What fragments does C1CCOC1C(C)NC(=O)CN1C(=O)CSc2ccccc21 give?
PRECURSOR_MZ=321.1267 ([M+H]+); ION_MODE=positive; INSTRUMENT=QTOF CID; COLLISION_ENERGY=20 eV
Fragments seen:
+++, above 30% of base peak at m/z 178.0327	206.0279.
++, 5-30% at m/z 116.1072	150.0379	208.0251	321.1261.
+, below 5% at m/z 180.0299.
